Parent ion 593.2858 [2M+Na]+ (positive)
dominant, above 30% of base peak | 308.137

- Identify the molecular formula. C16H19N3O2
- Assigned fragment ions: 308.137 C16H19N3NaO2+
- MS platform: Bruker timsTOF Pro 2
- Which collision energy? 40 eV
- CCS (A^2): 260.8
